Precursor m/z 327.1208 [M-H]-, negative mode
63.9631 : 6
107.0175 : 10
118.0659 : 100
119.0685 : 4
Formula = C15H24N2O2S2
Smiles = CCCS(=O)(=O)Nc1cc(CN2CCSCC2)ccc1C
Instrument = Bruker timsTOF Pro 2
Collision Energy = 60 eV
Ccs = 182.7
